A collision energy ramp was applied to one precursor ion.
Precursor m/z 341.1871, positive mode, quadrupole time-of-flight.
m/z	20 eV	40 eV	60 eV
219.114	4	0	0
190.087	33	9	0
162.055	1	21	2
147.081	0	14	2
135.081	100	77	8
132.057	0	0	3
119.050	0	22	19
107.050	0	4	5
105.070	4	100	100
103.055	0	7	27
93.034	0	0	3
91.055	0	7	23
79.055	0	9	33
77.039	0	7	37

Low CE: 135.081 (C9H11O+) most intense. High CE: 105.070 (C8H9+) most intense.
{"adduct": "[M+H]+", "formula": "C20H24N2O3", "smiles": "COc1cc(C)ccc1CNC(=O)N1CCC(Oc2ccccc2)C1"}
